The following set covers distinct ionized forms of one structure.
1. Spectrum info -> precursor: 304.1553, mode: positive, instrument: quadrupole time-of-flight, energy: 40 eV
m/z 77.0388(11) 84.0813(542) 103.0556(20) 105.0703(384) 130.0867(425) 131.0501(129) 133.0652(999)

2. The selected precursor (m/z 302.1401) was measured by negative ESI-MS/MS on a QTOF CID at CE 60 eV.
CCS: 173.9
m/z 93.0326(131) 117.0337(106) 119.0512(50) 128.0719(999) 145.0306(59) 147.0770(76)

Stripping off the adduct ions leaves 303.1480 from 304.1553 as [M+H]+; 303.1474 from 302.1401 as [M-H]-.
Write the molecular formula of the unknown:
C17H21NO4
Assign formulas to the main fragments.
from the [M-H]- precursor, 145.0306 C9H5O2-; 128.0719 C6H10NO2-; 119.0512 C8H7O-; 117.0337 C8H5O-
Resolved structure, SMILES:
O=C(O)C1CCCCN1C(=O)CC1CCOc2ccccc21
Which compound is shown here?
1-[2-(3,4-dihydro-2H-1-benzopyran-4-yl)acetyl]piperidine-2-carboxylic acid
